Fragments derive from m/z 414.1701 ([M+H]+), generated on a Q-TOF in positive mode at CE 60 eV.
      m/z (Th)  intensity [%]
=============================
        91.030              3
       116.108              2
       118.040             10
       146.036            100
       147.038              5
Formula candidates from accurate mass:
C10H27Cl2F2N9O2 (-1.1 ppm), C21H24ClN5O2 (+2.3 ppm), C17H29ClFNO7 (+2.8 ppm), C16H21F6N5O (-5.3 ppm), C22H25FN3O2P (-9.7 ppm); 127 CHNOPSFCl formulas within 10 ppm
Formula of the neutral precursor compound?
C21H24ClN5O2
How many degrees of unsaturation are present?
12
Which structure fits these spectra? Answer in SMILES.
CC1(C)CN(C(CNC(=O)c2cnn3ccncc23)c2ccc(Cl)cc2)CCO1
